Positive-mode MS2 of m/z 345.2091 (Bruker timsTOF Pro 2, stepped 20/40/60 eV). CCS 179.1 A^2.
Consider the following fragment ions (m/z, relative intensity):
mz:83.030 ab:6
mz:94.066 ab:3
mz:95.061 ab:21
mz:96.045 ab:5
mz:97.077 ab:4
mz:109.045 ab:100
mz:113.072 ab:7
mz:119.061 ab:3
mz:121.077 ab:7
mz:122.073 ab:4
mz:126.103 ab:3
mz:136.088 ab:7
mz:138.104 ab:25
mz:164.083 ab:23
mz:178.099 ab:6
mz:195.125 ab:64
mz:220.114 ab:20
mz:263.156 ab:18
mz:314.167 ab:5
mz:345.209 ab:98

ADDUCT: [M+H]+
NEUTRAL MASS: 344.2012
PRECURSOR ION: C19H26FN4O+
FRAGMENTS: 263.156 C15H20FN2O+; 220.114 C13H15FNO+; 195.125 C9H15N4O+; 164.083 C8H10N3O+; 109.045 C7H6F+
DIAGNOSTIC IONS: 109.045 = fluorobenzyl
FORMULA: C19H25FN4O
RDBE: 9
GROUPS: lactam, secondary amine, benzene ring, pyrazole, aryl fluoride
SMILES: CC(CCc1ccccc1F)NC1CC(=O)N(C)C1c1ccnn1C
